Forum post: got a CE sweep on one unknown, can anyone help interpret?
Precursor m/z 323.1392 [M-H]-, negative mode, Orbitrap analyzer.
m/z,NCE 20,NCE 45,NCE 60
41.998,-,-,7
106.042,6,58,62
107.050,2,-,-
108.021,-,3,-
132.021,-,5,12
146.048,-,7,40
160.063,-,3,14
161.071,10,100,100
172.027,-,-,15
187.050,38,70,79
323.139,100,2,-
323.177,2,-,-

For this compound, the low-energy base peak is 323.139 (C19H19N2O3-) and the high-energy base peak is 161.071 (C9H9N2O-).
Q: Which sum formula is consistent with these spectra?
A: C19H20N2O3
Q: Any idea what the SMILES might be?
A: CCOc1ccc(CC(=O)Nc2ccc3c(c2)CC(=O)N3C)cc1
